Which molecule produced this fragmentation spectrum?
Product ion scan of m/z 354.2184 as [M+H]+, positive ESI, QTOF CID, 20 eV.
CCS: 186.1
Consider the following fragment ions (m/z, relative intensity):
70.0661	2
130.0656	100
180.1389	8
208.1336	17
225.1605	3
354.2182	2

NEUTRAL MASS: 353.2103
PRECURSOR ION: C21H28N3O2+
FORMULA: C21H27N3O2
GROUPS: amide; benzene ring; indole; pyrrolidine
SMILES: O=C(NCc1cc2ccccc2[nH]1)C1CCCN1C(=O)C1CCCCC1
